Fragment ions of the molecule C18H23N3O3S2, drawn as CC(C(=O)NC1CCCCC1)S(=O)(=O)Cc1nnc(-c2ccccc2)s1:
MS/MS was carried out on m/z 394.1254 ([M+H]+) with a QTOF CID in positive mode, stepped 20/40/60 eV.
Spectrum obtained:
-----
100.1128; 61 C6H14N+
103.0550; 65
104.0504; 275
121.0115; 746
126.1287; 61 C8H16N+
175.0330; 467 C9H7N2S+
176.0408; 657 C9H8N2S+
203.0643; 244
231.0595; 138
295.0209; 428 C12H11N2O3S2+
312.0482; 142 C12H14N3O3S2+
394.1264; 1000 C18H24N3O3S2+
-----
